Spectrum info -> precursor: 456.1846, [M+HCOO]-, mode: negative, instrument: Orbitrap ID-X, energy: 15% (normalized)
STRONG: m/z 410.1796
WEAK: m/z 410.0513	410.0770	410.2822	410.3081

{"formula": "C22H23F2N5O", "fragments": "410.1796 C22H22F2N5O-", "neutral_losses": "CH2O2 (formic acid from the adduct) to 410.1796", "smiles": "CN(C)C(=O)c1cccnc1N1CCC(c2ncc(-c3ccc(F)c(F)c3)[nH]2)CC1"}
